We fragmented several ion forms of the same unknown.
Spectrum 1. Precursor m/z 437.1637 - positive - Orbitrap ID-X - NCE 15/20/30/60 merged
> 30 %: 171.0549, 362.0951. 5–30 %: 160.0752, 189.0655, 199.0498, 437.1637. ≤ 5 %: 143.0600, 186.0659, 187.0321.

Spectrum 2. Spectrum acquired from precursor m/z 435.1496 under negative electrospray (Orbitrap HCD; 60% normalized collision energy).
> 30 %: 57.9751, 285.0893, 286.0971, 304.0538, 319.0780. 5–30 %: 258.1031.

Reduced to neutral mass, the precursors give 436.1564 from 437.1637 as [M+H]+, 436.1569 from 435.1496 as [M-H]-.
Question: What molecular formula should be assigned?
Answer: C23H24N4O3S
Question: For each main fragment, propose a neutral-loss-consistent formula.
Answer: from the [M-H]- precursor, 304.0538 C17H10N3OS-, 258.1031 C17H12N3-, 57.9751 CNS-
Question: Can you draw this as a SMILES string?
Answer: c1cc(C)c(C)c(-n2c(SCC(=O)NCCOC)nc3c([nH]c4ccccc43)c2=O)c1
